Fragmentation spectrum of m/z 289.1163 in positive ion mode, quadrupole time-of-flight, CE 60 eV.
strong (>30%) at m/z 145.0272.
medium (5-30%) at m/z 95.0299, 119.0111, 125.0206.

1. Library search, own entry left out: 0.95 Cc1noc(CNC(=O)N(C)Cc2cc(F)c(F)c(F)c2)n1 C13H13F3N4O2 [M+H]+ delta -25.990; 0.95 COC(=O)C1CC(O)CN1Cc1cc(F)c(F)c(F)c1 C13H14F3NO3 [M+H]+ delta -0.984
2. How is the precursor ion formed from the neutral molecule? [M+H]+
3. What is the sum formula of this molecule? C13H15F3N2O2
4. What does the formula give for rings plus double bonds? 6
5. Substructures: amide, tertiary amine, benzene ring, morpholine, aryl fluoride
6. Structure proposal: CC1OCCN(Cc2cc(F)c(F)cc2F)C1C(N)=O
